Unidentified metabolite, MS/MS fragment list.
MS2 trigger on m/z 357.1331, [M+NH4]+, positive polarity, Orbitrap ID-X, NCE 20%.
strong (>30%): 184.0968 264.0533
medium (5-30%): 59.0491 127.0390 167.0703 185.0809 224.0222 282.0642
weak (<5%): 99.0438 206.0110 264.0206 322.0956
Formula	C12H21NO8S
Groups	sulfonamide
Name	topiramate
Smiles	CC1(C)OC2COC3(COS(N)(=O)=O)OC(C)(C)OC3C2O1
